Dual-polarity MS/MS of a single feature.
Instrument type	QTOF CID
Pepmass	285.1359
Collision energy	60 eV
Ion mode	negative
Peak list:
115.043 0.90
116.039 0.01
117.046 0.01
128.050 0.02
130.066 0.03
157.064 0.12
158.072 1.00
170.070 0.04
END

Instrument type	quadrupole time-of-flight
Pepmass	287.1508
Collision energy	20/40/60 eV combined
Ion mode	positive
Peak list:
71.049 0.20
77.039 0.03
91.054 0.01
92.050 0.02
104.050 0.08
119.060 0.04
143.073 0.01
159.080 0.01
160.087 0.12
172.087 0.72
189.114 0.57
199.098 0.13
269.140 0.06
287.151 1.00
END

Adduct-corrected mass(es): 286.1432 from 285.1359 as [M-H]-; 286.1435 from 287.1508 as [M+H]+.
formula: C15H18N4O2
fragments: from the [M-H]- precursor, 170.070 C10H8N3-, 158.072 C9H8N3-
smiles: c1(-c2n[nH]c(CCNC(=O)C3CCCO3)n2)ccccc1
